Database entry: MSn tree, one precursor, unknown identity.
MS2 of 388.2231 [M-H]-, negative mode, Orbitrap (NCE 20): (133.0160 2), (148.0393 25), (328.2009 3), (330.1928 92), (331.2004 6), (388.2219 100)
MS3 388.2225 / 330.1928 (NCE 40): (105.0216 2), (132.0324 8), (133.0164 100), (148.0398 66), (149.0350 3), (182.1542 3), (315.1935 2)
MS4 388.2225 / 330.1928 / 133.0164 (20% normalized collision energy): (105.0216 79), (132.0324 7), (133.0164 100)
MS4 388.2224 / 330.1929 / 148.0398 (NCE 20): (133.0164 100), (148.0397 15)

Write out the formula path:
C21H30N3O4-, minus C2H4NO gives C19H26N2O3-, minus C11H20NO gives C8H6NO2-
- Determine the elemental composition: C21H31N3O4
- Candidate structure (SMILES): COc1cc(C=NNC(=O)C2CCC(C(C)(C)C)CC2)ccc1OCC(N)=O
